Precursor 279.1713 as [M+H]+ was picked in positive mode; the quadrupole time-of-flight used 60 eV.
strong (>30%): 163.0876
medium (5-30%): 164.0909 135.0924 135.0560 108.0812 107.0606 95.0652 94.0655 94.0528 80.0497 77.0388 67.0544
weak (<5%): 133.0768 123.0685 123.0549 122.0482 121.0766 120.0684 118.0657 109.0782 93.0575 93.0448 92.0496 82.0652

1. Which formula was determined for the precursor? C15H23N2O3+
2. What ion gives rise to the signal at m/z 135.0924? C8H11N2+
3. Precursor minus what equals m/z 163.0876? C6H12O2
4. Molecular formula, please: C15H22N2O3
5. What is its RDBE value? 6
6. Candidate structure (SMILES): Cc1nc(C(=O)OCC2CCCCO2)c2n1CCCC2
